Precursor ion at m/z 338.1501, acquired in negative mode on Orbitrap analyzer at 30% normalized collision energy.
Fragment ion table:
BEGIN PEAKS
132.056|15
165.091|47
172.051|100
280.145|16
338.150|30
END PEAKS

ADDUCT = [M-H]-
FORMULA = C19H21N3O3
SMILES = Cc1cc(-c2ccc(OCCC(C)C)cc2)nc2cc(C(=O)O)nn12
